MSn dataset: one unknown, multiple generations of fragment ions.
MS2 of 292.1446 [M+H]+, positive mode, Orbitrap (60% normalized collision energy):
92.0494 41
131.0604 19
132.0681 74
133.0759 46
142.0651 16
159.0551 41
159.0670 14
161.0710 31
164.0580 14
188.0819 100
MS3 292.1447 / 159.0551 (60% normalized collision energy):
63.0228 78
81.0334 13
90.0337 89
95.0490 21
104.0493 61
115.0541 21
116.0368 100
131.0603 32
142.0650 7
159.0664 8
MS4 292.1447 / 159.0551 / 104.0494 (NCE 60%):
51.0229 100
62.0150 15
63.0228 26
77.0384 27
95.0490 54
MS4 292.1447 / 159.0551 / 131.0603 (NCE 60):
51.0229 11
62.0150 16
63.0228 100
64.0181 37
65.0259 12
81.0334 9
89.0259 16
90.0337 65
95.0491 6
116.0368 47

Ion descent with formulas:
C18H18N3O+, minus C9H11N gives C9H7N2O+, minus C2HNO gives C7H6N+
C18H18N3O+, minus C9H11N gives C9H7N2O+, minus CO gives C8H7N2+
1. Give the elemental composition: C18H17N3O
2. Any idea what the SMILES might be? Cn1cnc2cc(C(=O)N3CCc4ccccc4C3)ccc21
